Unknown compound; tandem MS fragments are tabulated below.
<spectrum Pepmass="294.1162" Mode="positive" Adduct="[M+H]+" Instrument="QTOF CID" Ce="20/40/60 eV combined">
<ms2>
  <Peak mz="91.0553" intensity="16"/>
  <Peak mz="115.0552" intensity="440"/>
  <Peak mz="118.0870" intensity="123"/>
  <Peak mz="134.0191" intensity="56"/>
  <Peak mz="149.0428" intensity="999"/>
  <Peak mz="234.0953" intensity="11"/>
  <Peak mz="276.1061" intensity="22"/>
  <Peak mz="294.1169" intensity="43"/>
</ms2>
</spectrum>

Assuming [M+H]+, what neutral mass results? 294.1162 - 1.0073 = 293.1089 Da.
Neutral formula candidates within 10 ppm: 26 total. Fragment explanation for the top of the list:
C15H19NO3S +1.2 ppm, 99%
C9H20N5O2PS +4.7 ppm, 74%
C13H16FN5S -7.2 ppm, 90%
Only C15H19NO3S explains m/z 118.0870, assigning it to C5H12NO2+; C13H16FN5S does not.
Since C15H19NO3S explains more fragment intensity than any rival, it was chosen (+1.2 ppm, RDBE 7).
Product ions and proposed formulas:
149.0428 C9H9S+, loss of C6H11NO3
134.0191 C8H6S+, loss of C7H14NO3
118.0870 C5H12NO2+, loss of C10H8OS
115.0552 C9H7+, loss of C6H13NO3S
Bond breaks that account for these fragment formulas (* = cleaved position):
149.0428 *C1SCCc2ccccc21
134.0191 *SCCc1ccccc1*
118.0870 *N(CC)CCC(=O)O
Spectrum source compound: CCN(CCC(=O)O)C(=O)C1SCCc2ccccc21, C15H19NO3S.
